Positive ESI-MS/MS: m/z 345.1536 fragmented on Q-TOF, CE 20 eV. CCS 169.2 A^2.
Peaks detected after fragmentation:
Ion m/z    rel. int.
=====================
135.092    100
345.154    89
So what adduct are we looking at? [M+H]+. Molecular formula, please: C15H19F3N4O2. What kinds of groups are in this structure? amide, lactam, pyrazole, trifluoromethyl. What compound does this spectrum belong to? N-(1-methyl-4,5,6,7-tetrahydro-1H-indazol-4-yl)-5-oxo-1-(2,2,2-trifluoroethyl)pyrrolidine-3-carboxamide. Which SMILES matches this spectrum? Cn1ncc2c1CCCC2NC(=O)C1CC(=O)N(CC(F)(F)F)C1.
